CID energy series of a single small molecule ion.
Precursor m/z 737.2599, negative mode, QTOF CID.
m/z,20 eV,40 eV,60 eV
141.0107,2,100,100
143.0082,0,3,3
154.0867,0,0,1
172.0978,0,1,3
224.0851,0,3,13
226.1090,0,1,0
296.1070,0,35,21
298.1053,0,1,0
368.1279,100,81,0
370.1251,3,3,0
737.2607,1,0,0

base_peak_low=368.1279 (C18H23ClNO5-); base_peak_high=141.0107 (C7H6ClO-)
Q: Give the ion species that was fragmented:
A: [2M-H]-
Q: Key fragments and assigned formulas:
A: 368.1279 C18H23ClNO5-, 296.1070 C15H19ClNO3-, 224.0851 C12H15ClNO-, 141.0107 C7H6ClO-
Q: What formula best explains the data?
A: C18H24ClNO5
Q: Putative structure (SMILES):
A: C(C)(Oc1ccc(Cl)cc1C)C(=O)N(CCC(=O)O)C1CCOCC1
Q: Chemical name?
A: 3-[2-(4-chloro-2-methylphenoxy)-N-(oxan-4-yl)propanamido]propanoic acid
